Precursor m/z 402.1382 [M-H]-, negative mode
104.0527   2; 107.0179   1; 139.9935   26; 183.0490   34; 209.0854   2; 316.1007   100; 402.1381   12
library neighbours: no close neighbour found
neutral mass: 403.1453
candidate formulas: C21H25NO5S (+0.3 ppm), C20H26N3O2PS (-7.1 ppm), C14H25ClF3N5OS (+8.5 ppm); 124 CHNOPSFCl formulas within 10 ppm
formula: C21H25NO5S
fragments: 316.1007 C17H18NO3S-; 183.0490 C9H11O2S-; 139.9935 C6H4O2S-
smiles: CC(CN(Cc1ccccc1)C(=O)c1ccc(S(=O)(=O)C(C)C)cc1)C(=O)O
instrument: Bruker timsTOF Pro 2
collision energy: 20/40/60 eV combined
ccs: 204.6
